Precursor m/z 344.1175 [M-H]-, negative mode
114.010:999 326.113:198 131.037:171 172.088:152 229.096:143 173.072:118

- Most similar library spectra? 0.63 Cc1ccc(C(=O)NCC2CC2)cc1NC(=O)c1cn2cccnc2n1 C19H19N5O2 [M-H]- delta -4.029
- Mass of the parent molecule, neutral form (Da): 345.1244
- Write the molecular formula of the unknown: C18H20ClN3O2
- Key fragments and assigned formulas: 229.096 C13H13N2O2-; 173.072 C10H9N2O-; 131.037 C5H8ClN2-; 114.010 C5H5ClN-
- Connectivity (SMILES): Cc1c(NC(=O)c2cc(Cl)cn2C)cccc1C(=O)N1CCCC1
- MS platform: Bruker timsTOF Pro 2
- CE: 40 eV
- CCS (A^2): 198.3
